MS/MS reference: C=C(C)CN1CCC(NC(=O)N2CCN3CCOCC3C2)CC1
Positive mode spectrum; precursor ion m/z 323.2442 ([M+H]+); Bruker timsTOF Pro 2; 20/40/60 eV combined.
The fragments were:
strong (>30%): 181.1337 [C10H17N2O+]
medium (5-30%): 323.2446 [C17H31N4O2+] 125.0713 [C6H9N2O+] 143.1182 [C7H15N2O+] 138.1281 [C9H16N+]
weak (<5%): 82.0657 [C5H8N+] 136.1121 [C9H14N+]
Collision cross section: 182.7
